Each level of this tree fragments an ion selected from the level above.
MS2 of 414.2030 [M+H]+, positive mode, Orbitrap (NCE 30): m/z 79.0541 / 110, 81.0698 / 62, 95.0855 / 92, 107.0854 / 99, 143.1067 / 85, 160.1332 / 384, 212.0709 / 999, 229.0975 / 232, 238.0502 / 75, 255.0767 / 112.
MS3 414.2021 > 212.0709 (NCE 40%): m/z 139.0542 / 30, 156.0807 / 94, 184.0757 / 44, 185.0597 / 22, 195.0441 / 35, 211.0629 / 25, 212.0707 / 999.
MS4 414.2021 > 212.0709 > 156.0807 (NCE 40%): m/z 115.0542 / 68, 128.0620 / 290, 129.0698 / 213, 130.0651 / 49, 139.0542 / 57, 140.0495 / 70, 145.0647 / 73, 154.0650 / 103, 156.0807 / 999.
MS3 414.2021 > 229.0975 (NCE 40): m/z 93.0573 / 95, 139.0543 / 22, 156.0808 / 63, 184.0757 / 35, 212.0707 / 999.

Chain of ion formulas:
C22H28N3O5+ -(C9H18N2O3)-> C13H10NO2+ -(C2O2)-> C11H10N+
C22H28N3O5+ -(C9H15NO3)-> C13H13N2O2+
- Provide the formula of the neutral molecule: C22H27N3O5
- Suggested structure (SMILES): NC(=O)c1ccccc1Oc1ccc(NC(=O)NC(CCO)C2CCOCC2)cc1
